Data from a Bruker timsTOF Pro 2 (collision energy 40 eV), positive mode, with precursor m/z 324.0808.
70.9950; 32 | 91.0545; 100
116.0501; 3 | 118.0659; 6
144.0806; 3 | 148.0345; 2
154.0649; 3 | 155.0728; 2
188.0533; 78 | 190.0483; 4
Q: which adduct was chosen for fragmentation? [M+H]+
Which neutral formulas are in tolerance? C17H13N3O2S (+2.1 ppm), C10H15F5NO3P (+7.9 ppm), C14H17N3O2S2 (-8.3 ppm), C7H19Cl2N5O5 (-8.7 ppm); 72 CHNOPSFCl formulas within 10 ppm
Write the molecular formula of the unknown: C17H13N3O2S
For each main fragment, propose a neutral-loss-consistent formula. 188.0533 C11H10NS+; 91.0545 C7H7+
What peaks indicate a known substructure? 91.0545 = benzyl/tropylium
Proposed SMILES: O=c1oc2cccnc2n1Cc1csc(Cc2ccccc2)n1
What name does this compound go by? 3-[(2-benzyl-1,3-thiazol-4-yl)methyl]-2H,3H-[1,3]oxazolo[4,5-b]pyridin-2-one
